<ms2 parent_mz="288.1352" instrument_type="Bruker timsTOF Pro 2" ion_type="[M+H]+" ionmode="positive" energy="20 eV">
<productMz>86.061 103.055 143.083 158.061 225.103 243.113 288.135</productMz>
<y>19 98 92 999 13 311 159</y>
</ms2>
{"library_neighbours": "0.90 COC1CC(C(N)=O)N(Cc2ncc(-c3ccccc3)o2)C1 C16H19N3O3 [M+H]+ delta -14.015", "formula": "C15H17N3O3", "precursor_ion": "C15H18N3O3+", "name": "4-hydroxy-1-[(5-phenyl-1,3-oxazol-2-yl)methyl]pyrrolidine-2-carboxamide", "smiles": "NC(=O)C1CC(O)CN1Cc1ncc(-c2ccccc2)o1"}
